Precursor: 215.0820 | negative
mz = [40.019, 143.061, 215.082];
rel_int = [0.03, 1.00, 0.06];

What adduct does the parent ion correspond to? [M-H]-
From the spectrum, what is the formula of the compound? C12H12N2O2
Structure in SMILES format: CC(C(=O)O)n1ccnc1-c1ccccc1
Which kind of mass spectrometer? Orbitrap ID-X
Which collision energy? NCE 20/30/60 merged
